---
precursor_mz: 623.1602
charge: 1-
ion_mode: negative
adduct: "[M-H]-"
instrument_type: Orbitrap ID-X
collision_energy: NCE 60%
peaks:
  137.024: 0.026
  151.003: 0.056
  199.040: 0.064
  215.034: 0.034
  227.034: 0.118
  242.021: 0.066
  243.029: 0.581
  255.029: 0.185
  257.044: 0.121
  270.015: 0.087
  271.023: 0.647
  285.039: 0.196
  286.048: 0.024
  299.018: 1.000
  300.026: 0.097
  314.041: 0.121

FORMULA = C28H32O16
SMILES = COc1cc(-c2oc3cc(O)cc(O)c3c(=O)c2OC2OC(CO)C(O)C(O)C2OC2OC(C)C(O)C(O)C2O)ccc1O
NAME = Isorhamnetin 3-neohesperidoside
